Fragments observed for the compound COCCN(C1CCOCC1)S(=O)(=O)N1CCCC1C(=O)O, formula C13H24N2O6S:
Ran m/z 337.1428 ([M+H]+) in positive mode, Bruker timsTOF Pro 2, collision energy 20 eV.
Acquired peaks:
Big peaks, > 30 %: [265.0856; 253.0857; 207.0801; 116.0711]
Mid-size peaks, 5–30 %: [221.0598; 152.0381; 85.0652; 70.0657]
